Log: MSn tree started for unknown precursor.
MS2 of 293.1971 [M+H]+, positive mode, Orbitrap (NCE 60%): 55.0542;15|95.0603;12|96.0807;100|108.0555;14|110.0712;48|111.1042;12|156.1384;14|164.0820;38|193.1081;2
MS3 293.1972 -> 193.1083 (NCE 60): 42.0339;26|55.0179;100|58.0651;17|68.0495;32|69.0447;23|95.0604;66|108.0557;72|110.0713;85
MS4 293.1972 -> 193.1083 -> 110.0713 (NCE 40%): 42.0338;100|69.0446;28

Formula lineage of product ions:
C15H25N4O2+ -(C6H12O)-> C9H13N4O+ -(C4H5NO)-> C5H8N3+
formula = C15H24N4O2
smiles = Cn1cc(N2CCC(N3CCC(O)C(C)(C)C3)C2=O)cn1
